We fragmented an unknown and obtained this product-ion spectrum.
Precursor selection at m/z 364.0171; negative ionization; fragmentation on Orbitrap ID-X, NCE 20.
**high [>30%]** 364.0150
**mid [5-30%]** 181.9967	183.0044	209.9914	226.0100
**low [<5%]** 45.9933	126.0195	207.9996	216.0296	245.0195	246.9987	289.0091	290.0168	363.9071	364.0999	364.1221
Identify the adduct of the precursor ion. [M-H]-. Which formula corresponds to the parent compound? C12H7N5O9. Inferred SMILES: O=C(NN=Cc1ccc([N+](=O)[O-])o1)c1cc([N+](=O)[O-])cc([N+](=O)[O-])c1O. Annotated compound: Nifursol.
